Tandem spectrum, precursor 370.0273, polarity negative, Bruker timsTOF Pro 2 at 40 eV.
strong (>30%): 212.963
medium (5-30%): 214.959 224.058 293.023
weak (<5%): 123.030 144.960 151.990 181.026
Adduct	[M-H]-
Formula	C17H11Cl2N5O
Groups	amide; nitrile; benzene ring; aryl chloride
Smiles	Cc1nc(NC(=O)c2ccc(Cl)cc2Cl)n(-c2ccc(C#N)cc2)n1
Name	2,4-dichloro-N-[1-(4-cyanophenyl)-3-methyl-1H-1,2,4-triazol-5-yl]benzamide
